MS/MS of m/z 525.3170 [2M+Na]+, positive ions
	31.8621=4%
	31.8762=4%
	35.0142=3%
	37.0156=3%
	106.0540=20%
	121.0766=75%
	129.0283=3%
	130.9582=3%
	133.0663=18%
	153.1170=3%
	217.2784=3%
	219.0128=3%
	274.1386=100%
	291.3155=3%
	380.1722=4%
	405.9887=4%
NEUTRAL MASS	251.1634
FORMULA	C13H21N3O2
SMILES	Cc1c(C(=O)N2CC(C)OC(C)(C)C2)cnn1C
INSTRUMENT	Bruker timsTOF Pro 2
COLLISION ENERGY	60 eV
CCS	239.9
